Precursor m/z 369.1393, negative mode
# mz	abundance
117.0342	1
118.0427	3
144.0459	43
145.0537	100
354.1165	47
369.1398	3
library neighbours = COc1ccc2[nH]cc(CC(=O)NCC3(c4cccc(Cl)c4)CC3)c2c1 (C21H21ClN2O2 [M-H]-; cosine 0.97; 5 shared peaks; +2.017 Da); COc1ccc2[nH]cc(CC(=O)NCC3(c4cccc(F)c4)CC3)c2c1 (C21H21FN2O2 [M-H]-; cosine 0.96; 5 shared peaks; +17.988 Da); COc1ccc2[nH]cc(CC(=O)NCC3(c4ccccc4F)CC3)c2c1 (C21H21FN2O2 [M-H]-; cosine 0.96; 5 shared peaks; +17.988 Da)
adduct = [M-H]-
formula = C19H22N4O2S
fragments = 354.1165 C18H18N4O2S-, 144.0459 C9H6NO-
smiles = COc1ccc2[nH]cc(CC(=O)NC3CCN(c4nccs4)CC3)c2c1
instrument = Bruker timsTOF Pro 2
collision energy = 40 eV
ccs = 189.1
